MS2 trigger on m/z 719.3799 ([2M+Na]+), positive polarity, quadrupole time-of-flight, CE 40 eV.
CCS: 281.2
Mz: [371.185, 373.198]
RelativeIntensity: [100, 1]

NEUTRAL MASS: 348.1950
FORMULA: C21H24N4O
